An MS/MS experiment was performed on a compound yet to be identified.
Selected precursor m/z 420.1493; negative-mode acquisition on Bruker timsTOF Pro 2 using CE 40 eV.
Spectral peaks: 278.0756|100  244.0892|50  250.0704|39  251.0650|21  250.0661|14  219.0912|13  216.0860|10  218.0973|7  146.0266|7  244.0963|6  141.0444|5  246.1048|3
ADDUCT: [M-H]-
FORMULA: C22H23N5O2S
SMILES: CC(C)(C)NC(=O)NC(=O)CSc1nnc(-c2ccccc2)c(-c2ccccc2)n1
